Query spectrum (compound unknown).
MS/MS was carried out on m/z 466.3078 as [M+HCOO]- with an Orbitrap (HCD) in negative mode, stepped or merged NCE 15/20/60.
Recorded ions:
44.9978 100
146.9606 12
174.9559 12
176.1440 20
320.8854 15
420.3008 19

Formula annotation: C27H39N3O. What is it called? Nevanimibe. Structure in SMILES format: CC(C)c1cccc(C(C)C)c1NC(=O)NCC1(c2ccc(N(C)C)cc2)CCCC1.
